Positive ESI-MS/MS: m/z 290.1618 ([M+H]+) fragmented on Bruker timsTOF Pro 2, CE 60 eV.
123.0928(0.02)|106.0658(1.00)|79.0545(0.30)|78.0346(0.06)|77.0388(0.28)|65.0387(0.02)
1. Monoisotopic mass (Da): 289.1539
2. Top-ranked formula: C14H19N5O2
3. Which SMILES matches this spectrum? COCCn1cc(NC(=O)NCc2ncccc2C)cn1
